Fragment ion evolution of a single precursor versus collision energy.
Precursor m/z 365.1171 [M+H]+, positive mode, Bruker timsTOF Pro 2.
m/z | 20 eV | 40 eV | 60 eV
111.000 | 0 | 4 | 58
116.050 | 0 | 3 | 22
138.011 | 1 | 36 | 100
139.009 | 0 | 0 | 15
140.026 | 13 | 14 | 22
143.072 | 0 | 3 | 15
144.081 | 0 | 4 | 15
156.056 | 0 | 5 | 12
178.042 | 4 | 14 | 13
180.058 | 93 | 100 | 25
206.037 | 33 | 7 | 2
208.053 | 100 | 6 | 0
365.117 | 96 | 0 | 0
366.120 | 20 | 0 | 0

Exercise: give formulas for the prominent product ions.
180.058 C10H11ClN+, 178.042 C10H9ClN+, 156.056 C9H6N3+, 144.081 C10H10N+, 143.072 C10H9N+, 140.026 C7H7ClN+, 138.011 C7H5ClN+, 116.050 C8H6N+
Molecular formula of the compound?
C20H17ClN4O
Connectivity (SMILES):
c1(N2CCC(c3nc(-c4cccc5[nH]ccc45)no3)C2)ccccc1Cl
